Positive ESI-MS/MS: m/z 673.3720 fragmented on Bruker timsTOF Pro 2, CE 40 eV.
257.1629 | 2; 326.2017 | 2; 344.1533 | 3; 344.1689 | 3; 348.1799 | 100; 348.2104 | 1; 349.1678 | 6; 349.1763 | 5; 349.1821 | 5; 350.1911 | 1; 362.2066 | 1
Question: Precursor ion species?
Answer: [2M+Na]+
Question: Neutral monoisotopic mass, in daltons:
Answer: 325.1903
Question: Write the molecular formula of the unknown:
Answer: C18H23N5O
Question: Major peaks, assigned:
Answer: 348.1799 C18H23N5NaO+
Question: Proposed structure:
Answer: CN(C)C1CN(C(=O)c2cccc(C3CC3)c2)CC1n1ccnn1
